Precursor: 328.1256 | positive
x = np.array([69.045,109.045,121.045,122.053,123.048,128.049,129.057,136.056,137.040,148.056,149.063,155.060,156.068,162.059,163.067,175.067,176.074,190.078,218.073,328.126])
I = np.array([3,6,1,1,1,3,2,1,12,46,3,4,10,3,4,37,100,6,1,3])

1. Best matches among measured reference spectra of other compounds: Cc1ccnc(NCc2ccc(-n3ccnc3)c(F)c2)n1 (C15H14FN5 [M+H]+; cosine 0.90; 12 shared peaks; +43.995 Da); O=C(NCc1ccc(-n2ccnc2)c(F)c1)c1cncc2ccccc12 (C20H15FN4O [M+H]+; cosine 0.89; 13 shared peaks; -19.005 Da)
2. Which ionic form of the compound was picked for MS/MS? [M+H]+
3. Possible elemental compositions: C18H15F2N3O (0.0 ppm), C21H14FN3 (+3.5 ppm), C11H12F3N9 (+4.7 ppm), C10H22FN5O2S2 (-4.8 ppm); 26 CHNOPSFCl formulas within 5 ppm
4. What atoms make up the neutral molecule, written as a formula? C18H15F2N3O
5. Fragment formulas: 176.074 C10H9FN2+, 175.067 C10H8FN2+, 148.056 C9H7FN+
6. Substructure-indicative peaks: 109.045 = fluorobenzyl
7. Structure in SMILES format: Cc1ccc(F)cc1C(=O)NCc1ccc(-n2ccnc2)c(F)c1
8. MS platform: Orbitrap ID-X
9. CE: 60% (normalized)
